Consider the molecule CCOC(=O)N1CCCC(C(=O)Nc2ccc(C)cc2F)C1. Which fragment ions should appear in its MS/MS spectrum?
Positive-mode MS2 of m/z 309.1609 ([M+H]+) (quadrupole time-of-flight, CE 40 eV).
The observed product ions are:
67.054:26[C5H7+] 82.066:25[C5H8N+] 84.081:999[C5H10N+] 94.065:48[C6H8N+] 110.060:31[C6H8NO+] 112.076:188[C6H10NO+] 112.112:156[C7H14N+] 124.056:138[C7H7FN+] 128.071:462[C6H10NO2+] 138.072:42[C8H9FN+] 152.051:43[C8H7FNO+] 156.103:180[C8H14NO2+] 178.067:29[C10H9FNO+]
CCS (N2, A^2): 171.4
